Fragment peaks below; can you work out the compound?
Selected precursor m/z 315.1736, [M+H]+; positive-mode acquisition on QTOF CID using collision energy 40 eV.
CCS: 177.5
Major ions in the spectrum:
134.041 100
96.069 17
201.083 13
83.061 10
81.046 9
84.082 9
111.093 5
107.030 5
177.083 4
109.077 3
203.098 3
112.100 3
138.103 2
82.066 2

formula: C16H19FN6
smiles: CN(C)C1CN(Cc2ccc(C#N)cc2F)CC1n1ccnn1
